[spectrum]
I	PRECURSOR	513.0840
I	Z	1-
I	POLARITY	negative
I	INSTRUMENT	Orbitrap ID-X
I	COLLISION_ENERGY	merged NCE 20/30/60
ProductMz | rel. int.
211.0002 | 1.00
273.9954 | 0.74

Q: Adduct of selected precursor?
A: [M+Cl]-
Q: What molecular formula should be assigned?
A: C19H26O12S
Q: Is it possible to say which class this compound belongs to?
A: Lipids and lipid-like molecules > Prenol lipids
Q: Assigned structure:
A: COC(=O)C1=COC(OC2OC(CO)C(O)C(O)C2O)C2C(COC(=O)SC)=CC(O)C12
Q: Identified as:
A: Paederosidic acid methyl ester
Q: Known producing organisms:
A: Paederia scandens, Paederia foetida, Saprosma scortechinii
